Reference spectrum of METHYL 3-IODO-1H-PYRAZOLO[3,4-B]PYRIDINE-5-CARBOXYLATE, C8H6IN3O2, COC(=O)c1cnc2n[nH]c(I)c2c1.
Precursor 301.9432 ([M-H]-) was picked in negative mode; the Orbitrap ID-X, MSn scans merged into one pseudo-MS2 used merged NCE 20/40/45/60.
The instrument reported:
strong (>30%): 65.998 114.010 115.018 [C6HN3-] 174.030 [C8H4N3O2-] 301.942 [C8H5IN3O2-]
medium (5-30%): 64.007 65.014 88.007 89.014 116.025 [C6H2N3-] 126.905 [I-] 144.020 [C7H2N3O-]
